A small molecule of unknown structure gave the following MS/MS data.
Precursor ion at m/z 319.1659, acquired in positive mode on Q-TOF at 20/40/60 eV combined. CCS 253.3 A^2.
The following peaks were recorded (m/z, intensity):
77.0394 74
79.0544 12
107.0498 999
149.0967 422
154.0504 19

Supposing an [M+H]+ ion, M works out to 319.1659 - 1.0073 = 318.1586 Da.
Accurate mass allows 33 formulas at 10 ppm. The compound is C17H22N2O4 (+2.1 ppm, 8 rings plus double bonds).
Fragment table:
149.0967 C10H13O+, loss of C7H10N2O3
107.0498 C7H7O+, loss of C10H16N2O3; hydroxybenzyl
77.0394 C6H5+, loss of C11H18N2O4; phenyl
Proposed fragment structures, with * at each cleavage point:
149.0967 *Cc1ccc(OCCC)cc1
77.0394 *c1ccc(*)cc1
Verdict: CCCOc1ccc(CNC(=O)CCN2C(=O)CCC2=O)cc1 (formula C17H22N2O4).
